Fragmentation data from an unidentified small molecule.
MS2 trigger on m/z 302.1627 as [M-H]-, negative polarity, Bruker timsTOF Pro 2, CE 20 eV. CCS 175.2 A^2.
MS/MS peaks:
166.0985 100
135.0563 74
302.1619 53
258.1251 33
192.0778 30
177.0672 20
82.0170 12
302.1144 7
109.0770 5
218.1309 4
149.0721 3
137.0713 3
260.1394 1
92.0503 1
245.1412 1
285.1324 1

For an [M-H]- ion, the uncharged species has mass 302.1627 + 1.0073 = 303.1700 Da.
Entry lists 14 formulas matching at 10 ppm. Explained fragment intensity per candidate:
C15H21N5O2 +1.5 ppm, 99%
C12H22FN5O3 -2.3 ppm, 82%
C13H26N3O3P -4.0 ppm, 69%
C10H22ClN9 +4.3 ppm, 66%
C12H25N5O2S -9.6 ppm, 68%
Selected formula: C15H21N5O2 (error +1.5 ppm, RDBE 8).
Working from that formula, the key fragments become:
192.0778 C9H10N3O2-, loss of C6H10N2
177.0672 C9H9N2O2-, loss of C6H11N3
166.0985 C8H12N3O-, loss of C7H8N2O
135.0563 C7H7N2O-, loss of C8H13N3O
109.0770 C6H9N2-, loss of C9H11N3O2
Explained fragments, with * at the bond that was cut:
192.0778 *C(=O)NC1CCCC1Oc1cn[nH]c1
166.0985 *NC1CCCC1Oc1cn[nH]c1
135.0563 *C(=O)Cc1cc(C)nn1C
109.0770 *Cc1cc(C)nn1C
Formula C15H21N5O2 - structure c1[nH]ncc1OC1CCCC1NC(=O)Cc1cc(C)nn1C.
